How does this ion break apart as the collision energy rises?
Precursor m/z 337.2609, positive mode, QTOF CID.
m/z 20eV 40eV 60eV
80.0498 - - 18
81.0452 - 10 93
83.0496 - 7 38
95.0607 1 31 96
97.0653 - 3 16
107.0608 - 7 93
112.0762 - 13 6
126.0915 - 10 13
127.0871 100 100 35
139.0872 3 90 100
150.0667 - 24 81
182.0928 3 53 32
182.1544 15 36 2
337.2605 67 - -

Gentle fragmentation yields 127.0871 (C6H11N2O+) as the main ion, while stronger fragmentation makes 139.0872 (C7H11N2O+) the main ion.
{"adduct": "[M+H]+", "fragments": "182.1544 C11H20NO+, 182.0928 C8H12N3O2+, 150.0667 C7H8N3O+, 139.0872 C7H11N2O+, 127.0871 C6H11N2O+, 126.0915 C7H12NO+, 112.0762 C6H10NO+, 107.0608 C6H7N2+", "formula": "C18H32N4O2", "smiles": "COCCn1cc(CNC(=O)N2CCC(C)(C)CC(C)(C)C2)cn1", "name": "N-{[1-(2-methoxyethyl)-1H-pyrazol-4-yl]methyl}-3,3,5,5-tetramethylazepane-1-carboxamide"}
